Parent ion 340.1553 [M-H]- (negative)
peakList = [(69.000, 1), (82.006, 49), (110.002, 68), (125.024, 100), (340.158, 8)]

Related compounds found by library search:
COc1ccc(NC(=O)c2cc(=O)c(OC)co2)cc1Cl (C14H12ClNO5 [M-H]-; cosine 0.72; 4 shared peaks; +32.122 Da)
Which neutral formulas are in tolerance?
C20H23NO4 (-0.4 ppm), C12H25ClFN5O3 (-1.2 ppm), C13H28FN3O2S2 (+5.5 ppm), C12H24FN3O7 (+8.1 ppm); 41 CHNOPSFCl formulas within 10 ppm
Give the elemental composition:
C20H23NO4
What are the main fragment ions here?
125.024 C6H5O3-, 110.002 C5H2O3-, 82.006 C4H2O2-
What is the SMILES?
COc1coc(C(=O)NCC2(c3ccc(C)c(C)c3)CCC2)cc1=O
Best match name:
N-{[1-(3,4-dimethylphenyl)cyclobutyl]methyl}-5-methoxy-4-oxo-4H-pyran-2-carboxamide
MS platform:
Bruker timsTOF Pro 2
Collision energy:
20/40/60 eV combined
CCS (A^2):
193.2
